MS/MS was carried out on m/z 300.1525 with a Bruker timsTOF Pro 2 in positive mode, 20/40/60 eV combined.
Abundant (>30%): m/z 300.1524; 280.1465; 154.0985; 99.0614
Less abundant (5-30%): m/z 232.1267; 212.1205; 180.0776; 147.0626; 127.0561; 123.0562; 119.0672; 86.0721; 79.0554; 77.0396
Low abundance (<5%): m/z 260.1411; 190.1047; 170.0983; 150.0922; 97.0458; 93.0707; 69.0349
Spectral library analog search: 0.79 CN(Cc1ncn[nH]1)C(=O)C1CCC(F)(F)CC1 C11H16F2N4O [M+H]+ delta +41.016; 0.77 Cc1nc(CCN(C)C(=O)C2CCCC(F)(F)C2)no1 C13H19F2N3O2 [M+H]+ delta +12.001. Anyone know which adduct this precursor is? [M+H]+. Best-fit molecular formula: C14H19F2N3O2. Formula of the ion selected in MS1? C14H20F2N3O2+. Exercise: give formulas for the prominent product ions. 280.1465 C14H19FN3O2+; 232.1267 C10H16F2N3O+; 180.0776 C8H10N3O2+; 147.0626 C7H9F2O+; 99.0614 C6H8F+. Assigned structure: CN(Cc1noc(C2CC2)n1)C(=O)C1CCCCC1(F)F.
